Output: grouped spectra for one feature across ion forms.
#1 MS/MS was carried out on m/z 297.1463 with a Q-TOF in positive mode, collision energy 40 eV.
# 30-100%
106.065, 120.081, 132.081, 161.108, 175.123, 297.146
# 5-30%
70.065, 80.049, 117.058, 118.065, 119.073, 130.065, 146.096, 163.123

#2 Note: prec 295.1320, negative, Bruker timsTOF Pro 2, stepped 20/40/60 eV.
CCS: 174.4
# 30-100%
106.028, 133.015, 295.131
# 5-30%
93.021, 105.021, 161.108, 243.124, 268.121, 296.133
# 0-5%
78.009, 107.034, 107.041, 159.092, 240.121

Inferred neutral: 296.1390 from 297.1463 as [M+H]+; 296.1393 from 295.1320 as [M-H]-
1. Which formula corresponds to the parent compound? C15H16N6O
2. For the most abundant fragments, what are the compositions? from the [M-H]- precursor, 268.121 C14H14N5O-; 161.108 C10H13N2-; 133.015 C5HN4O-; 105.021 C4HN4-; 93.021 C3HN4-
3. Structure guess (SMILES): N#Cc1ncn(CC(=O)N2CCC(c3ccncc3)CC2)n1
